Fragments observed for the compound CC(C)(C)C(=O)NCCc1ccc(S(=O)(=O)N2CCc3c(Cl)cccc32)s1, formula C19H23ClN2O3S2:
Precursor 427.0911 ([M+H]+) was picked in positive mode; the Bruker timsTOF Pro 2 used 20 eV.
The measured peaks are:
153.035 100
427.093 33
210.096 25
215.989 22
152.027 21
276.074 13
343.034 10
CCS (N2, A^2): 202.7
